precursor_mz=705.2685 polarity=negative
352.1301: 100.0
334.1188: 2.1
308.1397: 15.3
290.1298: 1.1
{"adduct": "[2M-H]-", "formula": "C19H19N3O4", "fragments": "352.1301 C19H18N3O4-, 308.1397 C18H18N3O2-", "smiles": "C1(=O)CCN(C)c2ccc(C(=O)NCc3ccc(C(=O)O)cc3)cc2N1", "instrument": "Bruker timsTOF Pro 2", "collision_energy": "40 eV", "ccs": "279.0"}
